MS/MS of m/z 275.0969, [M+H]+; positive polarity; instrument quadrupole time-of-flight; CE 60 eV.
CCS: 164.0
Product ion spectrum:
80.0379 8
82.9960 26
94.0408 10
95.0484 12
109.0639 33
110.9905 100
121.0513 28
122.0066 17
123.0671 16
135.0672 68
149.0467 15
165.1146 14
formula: C13H14N4OS
smiles: O=C(Nc1cncnc1N1CCCC1)c1ccsc1
